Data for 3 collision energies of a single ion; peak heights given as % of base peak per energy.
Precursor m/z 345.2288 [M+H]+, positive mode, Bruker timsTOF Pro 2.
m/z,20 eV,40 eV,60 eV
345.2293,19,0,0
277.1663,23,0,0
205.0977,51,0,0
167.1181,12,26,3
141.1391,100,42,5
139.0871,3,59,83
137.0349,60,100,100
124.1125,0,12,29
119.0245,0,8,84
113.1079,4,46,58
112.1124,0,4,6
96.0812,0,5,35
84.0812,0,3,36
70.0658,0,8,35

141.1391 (C8H17N2+) is most intense at low collision energy but is overtaken by 137.0349 (C6H5N2O2+) at high collision energy.
Question: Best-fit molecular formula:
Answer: C19H28N4O2
Question: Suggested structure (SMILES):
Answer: C1CC(N2CCCC2)CN1C(=O)Nc1ccc(OC2CCCC2)nc1
